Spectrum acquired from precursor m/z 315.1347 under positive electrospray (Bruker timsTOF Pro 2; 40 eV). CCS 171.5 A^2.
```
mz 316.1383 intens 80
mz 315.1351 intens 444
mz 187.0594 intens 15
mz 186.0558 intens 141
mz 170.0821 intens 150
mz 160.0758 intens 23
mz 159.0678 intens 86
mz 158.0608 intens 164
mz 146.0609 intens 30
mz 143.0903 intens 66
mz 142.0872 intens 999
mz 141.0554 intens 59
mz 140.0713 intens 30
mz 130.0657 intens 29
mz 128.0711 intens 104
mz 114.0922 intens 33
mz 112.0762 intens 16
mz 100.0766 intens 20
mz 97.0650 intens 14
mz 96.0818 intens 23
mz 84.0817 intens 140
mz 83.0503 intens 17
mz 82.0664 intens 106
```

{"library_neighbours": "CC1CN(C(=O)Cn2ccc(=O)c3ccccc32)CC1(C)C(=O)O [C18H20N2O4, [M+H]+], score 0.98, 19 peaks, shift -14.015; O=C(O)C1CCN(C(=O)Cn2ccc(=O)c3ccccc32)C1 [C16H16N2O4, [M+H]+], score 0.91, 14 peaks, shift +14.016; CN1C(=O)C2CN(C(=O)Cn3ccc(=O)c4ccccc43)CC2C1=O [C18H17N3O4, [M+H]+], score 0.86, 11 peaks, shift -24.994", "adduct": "[M+H]+", "candidate_formulas": "C12H21F3N2O2S (-0.5 ppm), C11H24Cl2N4O2 (-0.7 ppm), C17H18N2O4 (+2.4 ppm); 49 CHNOPSFCl formulas within 10 ppm", "formula": "C17H18N2O4", "smiles": "c1ccc2c(=O)ccn(CC(=O)N3CCC(C)(C(=O)O)C3)c2c1"}
